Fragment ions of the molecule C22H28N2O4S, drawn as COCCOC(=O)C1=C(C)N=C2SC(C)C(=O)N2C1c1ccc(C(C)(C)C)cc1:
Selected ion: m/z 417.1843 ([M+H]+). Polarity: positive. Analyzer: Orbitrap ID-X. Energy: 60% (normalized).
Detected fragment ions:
TALL at m/z 155.0490,211.1122.
MEDIUM at m/z 57.0696,196.0884,121.0644,91.0539,168.0934,131.0271.
